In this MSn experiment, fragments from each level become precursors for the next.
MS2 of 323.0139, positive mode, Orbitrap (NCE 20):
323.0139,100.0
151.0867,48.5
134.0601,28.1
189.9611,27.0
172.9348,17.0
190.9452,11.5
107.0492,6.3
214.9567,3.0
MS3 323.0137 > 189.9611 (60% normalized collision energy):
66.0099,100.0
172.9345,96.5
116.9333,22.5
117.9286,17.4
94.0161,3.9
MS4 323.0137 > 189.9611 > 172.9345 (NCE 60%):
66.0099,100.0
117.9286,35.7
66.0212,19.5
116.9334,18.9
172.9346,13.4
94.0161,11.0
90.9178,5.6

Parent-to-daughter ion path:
C12H12BrN4O2+ -(C8H7NO)-> C4H5BrN3O+ -(H3N)-> C4H2BrN2O+
Q: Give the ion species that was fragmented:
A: [M+H]+
Q: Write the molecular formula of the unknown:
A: C12H11BrN4O2
Q: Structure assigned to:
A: 4-bromo-N'-(2-methoxybenzylidene)-1H-pyrazole-5-carbohydrazide
Q: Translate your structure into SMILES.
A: COc1ccccc1C=NNC(=O)c1[nH]ncc1Br
